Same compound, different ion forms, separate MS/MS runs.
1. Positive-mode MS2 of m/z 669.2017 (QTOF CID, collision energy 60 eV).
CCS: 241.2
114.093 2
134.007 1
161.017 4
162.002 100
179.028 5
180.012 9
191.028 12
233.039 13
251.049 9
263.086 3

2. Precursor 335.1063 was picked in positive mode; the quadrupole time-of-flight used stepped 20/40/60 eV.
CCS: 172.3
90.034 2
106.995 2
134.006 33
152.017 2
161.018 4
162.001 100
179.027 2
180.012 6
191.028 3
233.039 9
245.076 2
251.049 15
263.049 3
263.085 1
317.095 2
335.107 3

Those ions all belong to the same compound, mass 334.0972 from 669.2017 as [2M+H]+; 334.0990 from 335.1063 as [M+H]+.
Chemical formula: C16H18N2O4S. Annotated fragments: from the [M+H]+ precursor, 251.049 C11H11N2O3S+; 233.039 C11H9N2O2S+; 162.001 C8H4NOS+; 161.018 C8H5N2S+; 134.006 C7H4NS+. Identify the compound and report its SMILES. O=C(O)CCN(C(=O)c1cccc2scnc12)C1CCOCC1.
